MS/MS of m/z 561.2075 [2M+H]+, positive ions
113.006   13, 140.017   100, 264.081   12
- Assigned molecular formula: C12H16N4O2S
- MS2 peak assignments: 140.017 C6H6NOS+, 113.006 C5H5OS+
- Functional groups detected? amide; thiophene
- Suggested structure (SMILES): CC(C)(C)c1nnc(NCc2cc(C(N)=O)cs2)o1
- MS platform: Bruker timsTOF Pro 2
- Which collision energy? 60 eV
- CCS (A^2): 227.3
